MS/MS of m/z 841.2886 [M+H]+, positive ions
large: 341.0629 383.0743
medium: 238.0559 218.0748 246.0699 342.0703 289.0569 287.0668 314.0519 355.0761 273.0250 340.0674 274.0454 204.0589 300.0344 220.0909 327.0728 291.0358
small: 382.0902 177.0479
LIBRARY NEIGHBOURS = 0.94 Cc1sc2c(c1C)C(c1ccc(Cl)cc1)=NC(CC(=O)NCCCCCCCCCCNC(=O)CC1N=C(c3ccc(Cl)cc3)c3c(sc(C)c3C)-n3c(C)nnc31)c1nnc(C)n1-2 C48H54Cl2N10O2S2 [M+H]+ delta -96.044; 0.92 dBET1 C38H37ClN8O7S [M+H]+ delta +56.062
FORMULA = C42H45ClN8O7S
FRAGMENTS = 246.0699 C12H12N3OS+; 220.0909 C11H14N3S+; 218.0748 C11H12N3S+; 204.0589 C10H10N3S+
NAME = dBET6
SMILES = c12c(OCC(=O)NCCCCCCCCNC(=O)CC3N=C(c4ccc(Cl)cc4)c4c(sc(C)c4C)-n4c(C)nnc43)cccc1C(=O)N(C1CCC(=O)NC1=O)C2=O
INSTRUMENT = Orbitrap ID-X
COLLISION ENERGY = NCE 20/30/45/60 merged
